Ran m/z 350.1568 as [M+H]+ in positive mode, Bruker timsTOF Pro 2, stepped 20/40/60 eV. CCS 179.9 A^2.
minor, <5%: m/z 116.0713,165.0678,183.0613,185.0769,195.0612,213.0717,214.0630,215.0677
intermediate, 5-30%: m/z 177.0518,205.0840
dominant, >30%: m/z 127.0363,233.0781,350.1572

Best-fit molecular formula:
C19H21F2NO3
Top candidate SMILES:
OCC1CN(Cc2cccc(OCc3ccc(F)cc3F)c2)CC1O
So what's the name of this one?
1-({3-[(2,4-difluorophenyl)methoxy]phenyl}methyl)-4-(hydroxymethyl)pyrrolidin-3-ol
